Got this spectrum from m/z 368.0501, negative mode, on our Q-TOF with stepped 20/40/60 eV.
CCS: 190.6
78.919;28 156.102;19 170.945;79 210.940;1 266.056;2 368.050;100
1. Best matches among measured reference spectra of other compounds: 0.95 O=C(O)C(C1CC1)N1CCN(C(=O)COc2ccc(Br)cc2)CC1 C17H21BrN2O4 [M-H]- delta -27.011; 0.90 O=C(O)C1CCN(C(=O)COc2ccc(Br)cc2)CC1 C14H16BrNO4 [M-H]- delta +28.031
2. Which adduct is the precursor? [M-H]-
3. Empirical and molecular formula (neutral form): C16H20BrNO4
4. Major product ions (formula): 170.945 C6H4BrO-; 156.102 C8H14NO2-; 78.919 Br-
5. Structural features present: carboxylic acid; amide; benzene ring; piperidine; aryl bromide
6. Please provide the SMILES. O=C(O)CCC1CCCN(C(=O)COc2ccc(Br)cc2)C1
